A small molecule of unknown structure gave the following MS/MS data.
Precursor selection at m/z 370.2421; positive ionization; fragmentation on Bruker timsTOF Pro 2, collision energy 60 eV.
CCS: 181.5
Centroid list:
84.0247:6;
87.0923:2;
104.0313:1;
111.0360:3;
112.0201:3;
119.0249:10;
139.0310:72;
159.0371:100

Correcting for [M+H]+, the parent compound comes out at 370.2421 - 1.0073 = 369.2348 Da.
Q: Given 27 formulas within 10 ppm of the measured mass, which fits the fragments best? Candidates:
C20H33ClFN3 +0.3 ppm, 99%
C18H29F2N5O +2.2 ppm, 100%
C18H32FN5S -3.9 ppm, 99%
In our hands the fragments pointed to C18H29F2N5O: +2.2 ppm, RDBE 6.
Peak-by-peak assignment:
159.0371 C6H5F2N2O+, loss of C12H25N3
139.0310 C6H4FN2O+, loss of C12H26FN3
119.0249 C6H3N2O+, loss of C12H27F2N3
Structure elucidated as CC(C)N1CCN(C2CCN(C(=O)c3ccnn3CC(F)F)CC2)CC1; its formula is C18H29F2N5O.
